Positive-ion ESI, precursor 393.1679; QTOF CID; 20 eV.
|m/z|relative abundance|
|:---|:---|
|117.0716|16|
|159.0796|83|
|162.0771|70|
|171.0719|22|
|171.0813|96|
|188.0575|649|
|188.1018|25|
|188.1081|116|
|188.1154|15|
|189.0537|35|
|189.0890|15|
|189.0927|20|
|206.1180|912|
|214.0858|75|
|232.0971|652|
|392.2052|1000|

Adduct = [M+H]+
Formula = C20H20N6O3
Smiles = O=C(O)c1ccccc1C1CCN(C(=O)Nc2cccnc2-n2cncn2)CC1
Name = 2-(1-{[2-(1H-1,2,4-triazol-1-yl)pyridin-3-yl]carbamoyl}piperidin-4-yl)benzoic acid
